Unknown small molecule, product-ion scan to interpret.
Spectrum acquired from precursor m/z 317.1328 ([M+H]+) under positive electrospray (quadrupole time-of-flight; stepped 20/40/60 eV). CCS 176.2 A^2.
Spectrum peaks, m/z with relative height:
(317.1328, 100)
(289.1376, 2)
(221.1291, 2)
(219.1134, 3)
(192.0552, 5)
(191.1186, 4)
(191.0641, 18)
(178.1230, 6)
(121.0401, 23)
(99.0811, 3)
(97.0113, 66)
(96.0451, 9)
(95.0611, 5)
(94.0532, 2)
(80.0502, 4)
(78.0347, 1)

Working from [M+H]+: M = 317.1328 - 1.0073 = 316.1255 Da.
Mass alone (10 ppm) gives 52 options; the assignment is C17H20N2O2S, error +3.1 ppm, RDBE 9.
Top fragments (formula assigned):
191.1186 C11H15N2O+, loss of C6H6OS
191.0641 C10H11N2S+, loss of C7H10O2
121.0401 C6H5N2O+, loss of C11H16OS
97.0113 C5H5S+, loss of C12H16N2O2
95.0611 C5H7N2+, loss of C12H14O2S
Each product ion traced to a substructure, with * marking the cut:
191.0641 *N(Cc1ccsc1)c1cccnc1
121.0401 *C(=O)N(*)c1cccnc1
97.0113 *Cc1ccsc1
95.0611 *N(*)c1cccnc1
This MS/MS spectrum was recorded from CC1CC(C)C(C(=O)N(Cc2ccsc2)c2cccnc2)O1, which has the formula C17H20N2O2S.
